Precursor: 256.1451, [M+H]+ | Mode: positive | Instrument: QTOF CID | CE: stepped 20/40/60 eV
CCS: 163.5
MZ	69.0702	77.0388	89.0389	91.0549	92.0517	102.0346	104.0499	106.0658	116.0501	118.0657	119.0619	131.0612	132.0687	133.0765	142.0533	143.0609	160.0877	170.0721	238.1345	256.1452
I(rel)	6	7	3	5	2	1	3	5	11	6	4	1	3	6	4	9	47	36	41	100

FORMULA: C15H17N3O
NEUTRAL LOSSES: H2O (water) to 238.1345
SMILES: O=C(Nc1ccn(-c2ccccc2)n1)C1CCCC1
